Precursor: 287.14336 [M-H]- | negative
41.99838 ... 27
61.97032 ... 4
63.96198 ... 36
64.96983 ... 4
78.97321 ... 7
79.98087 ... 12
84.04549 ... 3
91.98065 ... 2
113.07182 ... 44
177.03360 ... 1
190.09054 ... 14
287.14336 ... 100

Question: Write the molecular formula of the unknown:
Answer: C13H24N2O3S
Question: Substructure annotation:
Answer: lactam; sulfonamide
Question: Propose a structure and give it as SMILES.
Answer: C(CC1CCCCC1)S(=O)(=O)NCC1CNC(=O)C1
Question: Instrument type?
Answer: Orbitrap ID-X, MSn scans merged into one pseudo-MS2
Question: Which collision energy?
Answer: NCE 20/40/45/60 merged
